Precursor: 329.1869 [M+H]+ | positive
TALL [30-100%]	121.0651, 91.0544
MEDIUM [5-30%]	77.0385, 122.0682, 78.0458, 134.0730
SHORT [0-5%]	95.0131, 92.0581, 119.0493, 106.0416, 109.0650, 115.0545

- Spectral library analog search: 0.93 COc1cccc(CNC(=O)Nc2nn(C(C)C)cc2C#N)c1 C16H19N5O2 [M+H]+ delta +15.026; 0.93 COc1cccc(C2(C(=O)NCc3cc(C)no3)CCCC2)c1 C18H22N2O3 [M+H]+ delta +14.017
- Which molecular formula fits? C19H24N2O3
- Major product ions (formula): 121.0651 C8H9O+, 91.0544 C7H7+, 77.0385 C6H5+
- Which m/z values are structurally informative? 91.0544 = benzyl/tropylium; 77.0385 = phenyl
- Note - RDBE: 9
- Structure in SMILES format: COc1ccc(C(C)CN2CCN(C(=O)c3ccco3)CC2)cc1
- Instrument: Bruker timsTOF Pro 2
- Which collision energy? 60 eV
- Collision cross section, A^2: 181.6
